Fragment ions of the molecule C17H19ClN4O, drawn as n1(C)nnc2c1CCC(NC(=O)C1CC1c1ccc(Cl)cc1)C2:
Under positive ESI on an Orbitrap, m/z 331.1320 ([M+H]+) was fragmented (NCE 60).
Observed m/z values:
m/z (Th) | 67.0543 | 93.0575 | 94.0653 | 108.0811 | 115.0546 | 116.0625 | 136.0874 | 144.0575
Rel. Int. | 19 | 68 | 11 | 45 | 17 | 15 | 22 | 100
ann | - | C6H7N+ | C6H8N+ | C7H10N+ | C9H7+ | C9H8+ | C7H10N3+ | -
